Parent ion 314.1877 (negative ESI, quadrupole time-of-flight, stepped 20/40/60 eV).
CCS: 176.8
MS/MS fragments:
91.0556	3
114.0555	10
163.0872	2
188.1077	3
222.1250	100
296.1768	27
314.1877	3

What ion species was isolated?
[M-H]-
Provide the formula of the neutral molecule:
C18H25N3O2
Identify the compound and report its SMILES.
Cc1n[nH]c(C)c1CC(C)C(=O)NCC(O)Cc1ccccc1
Identify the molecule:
3-(3,5-dimethyl-1H-pyrazol-4-yl)-N-(2-hydroxy-3-phenylpropyl)-2-methylpropanamide
